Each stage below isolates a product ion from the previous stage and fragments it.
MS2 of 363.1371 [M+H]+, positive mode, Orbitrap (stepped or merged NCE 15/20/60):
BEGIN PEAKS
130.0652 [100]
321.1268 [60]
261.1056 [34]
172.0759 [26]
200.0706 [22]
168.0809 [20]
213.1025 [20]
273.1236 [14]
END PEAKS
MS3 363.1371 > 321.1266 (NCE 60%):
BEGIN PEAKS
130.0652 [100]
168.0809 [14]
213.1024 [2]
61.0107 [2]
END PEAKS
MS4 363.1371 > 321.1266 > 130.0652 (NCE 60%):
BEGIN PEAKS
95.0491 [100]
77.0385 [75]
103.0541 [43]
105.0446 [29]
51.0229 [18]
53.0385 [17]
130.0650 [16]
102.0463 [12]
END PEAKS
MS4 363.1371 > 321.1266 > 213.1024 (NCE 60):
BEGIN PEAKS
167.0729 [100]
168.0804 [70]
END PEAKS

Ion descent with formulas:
C18H23N2O4S+ -(C2H2O)-> C16H21N2O3S+ -(C7H13NO3S)-> C9H8N+
C18H23N2O4S+ -(C2H2O)-> C16H21N2O3S+ -(C3H8O2S)-> C13H13N2O+
{"formula": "C18H22N2O4S", "class": "Carboxylic acids and derivatives / Amino acids, peptides, and analogues", "smiles": "COC(=O)C(CCSC)NC(=O)Cn1cc(C(C)=O)c2ccccc21"}
